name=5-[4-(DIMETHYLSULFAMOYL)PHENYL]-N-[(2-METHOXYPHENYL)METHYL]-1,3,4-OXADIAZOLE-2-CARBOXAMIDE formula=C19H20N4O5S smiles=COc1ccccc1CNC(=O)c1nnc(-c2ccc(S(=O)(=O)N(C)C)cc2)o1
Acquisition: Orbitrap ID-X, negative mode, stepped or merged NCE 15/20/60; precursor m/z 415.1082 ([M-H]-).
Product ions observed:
Strong, 30-100%: [41.9979 252.0439]
Medium, 5-30%: [94.9801 144.0317]
Weak, 0-5%: [79.9565 119.0240]
